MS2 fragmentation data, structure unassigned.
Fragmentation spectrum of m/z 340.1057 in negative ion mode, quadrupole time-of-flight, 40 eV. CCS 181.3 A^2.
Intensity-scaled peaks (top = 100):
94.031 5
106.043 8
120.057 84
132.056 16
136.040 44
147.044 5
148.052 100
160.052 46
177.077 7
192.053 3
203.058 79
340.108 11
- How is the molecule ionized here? [M-H]-
- Major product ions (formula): 203.058 C9H7N4O2-; 148.052 C7H6N3O-; 120.057 C6H6N3-
- Identify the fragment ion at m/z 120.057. C6H6N3-
- Anyone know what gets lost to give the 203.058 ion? C7H7NO2
- Deduce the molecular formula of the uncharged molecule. C16H15N5O4
- Detected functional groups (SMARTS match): amide, nitro, benzene ring, furan
- Candidate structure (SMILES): Cc1cc([N+](=O)[O-])ccc1C(=O)NCCc1nnc(-c2ccco2)[nH]1
